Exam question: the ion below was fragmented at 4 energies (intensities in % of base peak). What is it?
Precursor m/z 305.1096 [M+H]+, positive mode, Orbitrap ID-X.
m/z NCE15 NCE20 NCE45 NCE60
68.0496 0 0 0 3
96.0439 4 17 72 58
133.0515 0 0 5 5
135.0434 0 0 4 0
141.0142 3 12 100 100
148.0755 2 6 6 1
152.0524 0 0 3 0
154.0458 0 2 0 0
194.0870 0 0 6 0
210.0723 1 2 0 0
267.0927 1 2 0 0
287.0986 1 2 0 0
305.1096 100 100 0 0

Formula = C16H14F2N2O2
Smiles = O=C(c1c(F)cccc1F)N1CC(COc2cccnc2)C1
